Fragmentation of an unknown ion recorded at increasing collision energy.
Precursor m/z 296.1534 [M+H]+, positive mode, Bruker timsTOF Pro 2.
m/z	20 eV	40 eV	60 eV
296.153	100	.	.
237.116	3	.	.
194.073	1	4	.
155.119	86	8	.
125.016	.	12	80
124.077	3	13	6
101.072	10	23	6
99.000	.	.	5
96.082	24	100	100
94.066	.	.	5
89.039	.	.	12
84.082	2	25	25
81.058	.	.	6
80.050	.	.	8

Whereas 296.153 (C15H23ClN3O+) is the most intense fragment under gentle conditions, 96.082 (C6H10N+) prevails under harsh ones.
1. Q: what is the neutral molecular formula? C15H22ClN3O
2. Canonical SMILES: CNC(=O)CN1CCC(NCc2ccccc2Cl)CC1
